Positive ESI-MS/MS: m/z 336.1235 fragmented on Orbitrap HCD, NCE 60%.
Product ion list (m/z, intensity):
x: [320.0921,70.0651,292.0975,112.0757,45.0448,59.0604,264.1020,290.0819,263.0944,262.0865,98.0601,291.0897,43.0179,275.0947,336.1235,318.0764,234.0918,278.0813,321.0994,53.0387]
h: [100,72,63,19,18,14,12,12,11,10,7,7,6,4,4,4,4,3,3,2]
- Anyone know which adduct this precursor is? [M]+
- What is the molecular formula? C20H18NO4+
- Proposed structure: COc1cc2c(cc1OC)-c1cc3ccc4c(c3c[n+]1CC2)OCO4
- So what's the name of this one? Epiberberine
- What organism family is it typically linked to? Ranunculaceae
